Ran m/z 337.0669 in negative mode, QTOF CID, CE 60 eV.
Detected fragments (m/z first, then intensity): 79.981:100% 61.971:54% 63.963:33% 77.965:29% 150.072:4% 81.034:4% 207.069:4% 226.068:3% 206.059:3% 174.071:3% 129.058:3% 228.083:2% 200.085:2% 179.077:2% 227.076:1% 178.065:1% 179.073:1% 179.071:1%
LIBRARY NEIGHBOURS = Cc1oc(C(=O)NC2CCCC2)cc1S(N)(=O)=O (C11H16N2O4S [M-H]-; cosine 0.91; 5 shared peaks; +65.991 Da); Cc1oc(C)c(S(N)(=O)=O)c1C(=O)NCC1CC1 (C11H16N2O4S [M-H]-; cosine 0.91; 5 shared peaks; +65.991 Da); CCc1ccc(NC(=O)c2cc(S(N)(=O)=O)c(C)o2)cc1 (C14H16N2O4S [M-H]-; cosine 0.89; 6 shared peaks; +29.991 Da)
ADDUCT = [M-H]-
CANDIDATE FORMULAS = C15H15FN2O4S (+1.5 ppm), C13H12F2N6OS (-5.8 ppm), C11H17ClFN4O3P (+9.2 ppm); 107 CHNOPSFCl formulas within 10 ppm
FORMULA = C15H15FN2O4S
PRECURSOR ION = C15H14FN2O4S-
GROUPS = amide, sulfonamide, benzene ring, furan, aryl fluoride
SMILES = c1(S(N)(=O)=O)cc(C(=O)Nc2ccc(C3CC3)c(F)c2)c(C)o1
